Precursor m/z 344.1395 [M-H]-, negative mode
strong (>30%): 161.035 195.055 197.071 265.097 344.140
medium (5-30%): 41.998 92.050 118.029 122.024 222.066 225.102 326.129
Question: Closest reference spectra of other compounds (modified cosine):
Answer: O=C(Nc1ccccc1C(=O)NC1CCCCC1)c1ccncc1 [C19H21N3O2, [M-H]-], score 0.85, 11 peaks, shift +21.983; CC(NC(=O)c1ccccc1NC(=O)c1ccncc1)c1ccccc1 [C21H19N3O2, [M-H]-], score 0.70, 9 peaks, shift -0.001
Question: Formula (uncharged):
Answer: C21H19N3O2
Question: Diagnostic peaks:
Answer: 41.998 = cyanate
Question: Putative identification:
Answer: N-(2-{[(1-phenylethyl)amino]carbonyl}phenyl)nicotinamide
Question: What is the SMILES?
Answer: C(=O)(NC(C)c1ccccc1)c1ccccc1NC(=O)c1cccnc1
Question: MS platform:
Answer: Orbitrap ID-X
Question: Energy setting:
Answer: NCE 45
